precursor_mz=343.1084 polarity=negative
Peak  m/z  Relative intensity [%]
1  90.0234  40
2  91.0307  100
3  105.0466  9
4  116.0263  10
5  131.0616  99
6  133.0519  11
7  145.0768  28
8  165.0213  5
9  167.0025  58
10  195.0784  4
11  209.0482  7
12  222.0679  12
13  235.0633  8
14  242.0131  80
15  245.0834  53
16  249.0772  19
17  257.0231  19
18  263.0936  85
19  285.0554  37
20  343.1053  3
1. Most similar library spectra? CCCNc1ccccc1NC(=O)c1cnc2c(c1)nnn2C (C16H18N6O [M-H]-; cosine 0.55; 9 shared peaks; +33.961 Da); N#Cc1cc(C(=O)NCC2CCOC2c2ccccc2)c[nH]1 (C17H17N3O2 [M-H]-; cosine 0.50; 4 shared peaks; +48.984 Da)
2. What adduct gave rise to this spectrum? [M-H]-
3. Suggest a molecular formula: C16H17ClN6O
4. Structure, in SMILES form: CC(C)Nc1c(Cl)cccc1NC(=O)c1cnc2c(c1)nnn2C
5. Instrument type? Bruker timsTOF Pro 2
6. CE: 40 eV
7. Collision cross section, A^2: 181.8
